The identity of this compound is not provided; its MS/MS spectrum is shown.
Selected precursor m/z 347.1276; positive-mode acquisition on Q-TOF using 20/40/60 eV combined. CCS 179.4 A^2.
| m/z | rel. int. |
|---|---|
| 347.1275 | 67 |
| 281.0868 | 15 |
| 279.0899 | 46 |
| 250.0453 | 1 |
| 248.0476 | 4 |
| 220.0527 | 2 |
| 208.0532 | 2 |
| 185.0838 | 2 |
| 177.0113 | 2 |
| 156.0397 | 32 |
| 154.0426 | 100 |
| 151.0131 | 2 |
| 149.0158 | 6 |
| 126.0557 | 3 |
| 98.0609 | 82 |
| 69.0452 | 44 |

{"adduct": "[M+H]+", "neutral_mass": "346.1197", "precursor_ion": "C17H20ClN4O2+", "fragments": "279.0899 C14H16ClN2O2+, 154.0426 C8H9ClN+, 149.0158 C9H6Cl+, 98.0609 C5H8NO+, 69.0452 C3H5N2+", "formula": "C17H19ClN4O2", "rdbe": "10", "groups": "amide, lactam, benzene ring, imidazole, aryl chloride", "smiles": "CN1C(=O)CC(C(=O)NCCn2ccnc2)C1c1cccc(Cl)c1"}
